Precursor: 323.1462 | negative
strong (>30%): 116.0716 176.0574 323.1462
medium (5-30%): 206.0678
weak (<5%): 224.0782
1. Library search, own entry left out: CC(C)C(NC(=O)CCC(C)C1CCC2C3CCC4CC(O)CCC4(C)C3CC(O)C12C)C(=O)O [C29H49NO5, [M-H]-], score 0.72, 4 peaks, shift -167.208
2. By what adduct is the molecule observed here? [M-H]-
3. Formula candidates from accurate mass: C15H29ClO3S (+2.7 ppm), C11H22F2N6OS (-2.8 ppm), C13H20N6O4 (-3.5 ppm), C13H25FN2O4S (+4.8 ppm); 20 CHNOPSFCl formulas within 5 ppm
4. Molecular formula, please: C13H20N6O4
5. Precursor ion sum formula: C13H19N6O4-
6. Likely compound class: Organic acids and derivatives > Carboxylic acids and derivatives > Amino acids, peptides, and analogues
7. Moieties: ester; primary amine; imidazole; pyrimidine
8. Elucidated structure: c12ncn(COCCOC(=O)C(N)C(C)C)c1[nH]c(N)nc2=O
9. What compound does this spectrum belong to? Valacyclovir
10. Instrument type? Orbitrap ID-X
11. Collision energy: NCE 20
